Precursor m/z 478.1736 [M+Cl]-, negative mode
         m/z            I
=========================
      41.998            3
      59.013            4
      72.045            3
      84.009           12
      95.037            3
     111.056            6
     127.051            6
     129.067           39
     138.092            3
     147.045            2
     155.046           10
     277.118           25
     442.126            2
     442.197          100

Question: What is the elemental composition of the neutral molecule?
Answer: C23H29N3O6
Question: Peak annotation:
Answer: 442.197 C23H28N3O6-, 277.118 C14H17N2O4-, 155.046 C6H7N2O3-, 129.067 C5H9N2O2-, 127.051 C5H7N2O2-, 111.056 C5H7N2O-, 84.009 C3H2NO2-, 59.013 C2H3O2-
Question: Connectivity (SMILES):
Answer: Cc1cc(C(C(=O)N2CC(O)CC2C(=O)NC(CC(=O)O)c2ccccc2)C(C)C)on1
Question: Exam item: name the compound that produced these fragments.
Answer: VHL Ligand 8
Question: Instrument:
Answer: Orbitrap ID-X, MSn scans merged into one pseudo-MS2
Question: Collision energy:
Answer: merged NCE 15/20/40/60
